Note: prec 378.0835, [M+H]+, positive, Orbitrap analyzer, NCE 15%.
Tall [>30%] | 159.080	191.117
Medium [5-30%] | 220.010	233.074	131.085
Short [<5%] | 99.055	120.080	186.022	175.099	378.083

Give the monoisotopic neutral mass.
377.0765
What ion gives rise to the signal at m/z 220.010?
C7H8ClFN3S+
For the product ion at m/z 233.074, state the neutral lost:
C6H5ClFN
Formula:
C18H17ClFN3OS
From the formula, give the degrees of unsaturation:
11
Ontology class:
Benzenoids > Benzene and substituted derivatives > Halobenzenes
SMILES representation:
c1cc(C)ccc1C1CC1C(=O)NNC(=S)Nc1ccc(F)c(Cl)c1
